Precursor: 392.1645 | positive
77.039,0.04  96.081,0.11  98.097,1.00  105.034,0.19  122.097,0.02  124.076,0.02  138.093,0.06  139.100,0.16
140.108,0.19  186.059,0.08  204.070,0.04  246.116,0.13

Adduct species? [M+H]+. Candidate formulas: C17H19F2N7O2 (+1.0 ppm), C19H25N3O4S (+1.7 ppm), C20H18FN7O (+3.9 ppm); 106 CHNOPSFCl formulas within 10 ppm. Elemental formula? C19H25N3O4S. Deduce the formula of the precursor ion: C19H26N3O4S+. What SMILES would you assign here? CC(C)S(=O)(=O)CC(=O)N1CCCCCC1c1noc(-c2ccccc2)n1. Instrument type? Bruker timsTOF Pro 2. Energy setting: 40 eV. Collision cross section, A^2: 186.1.
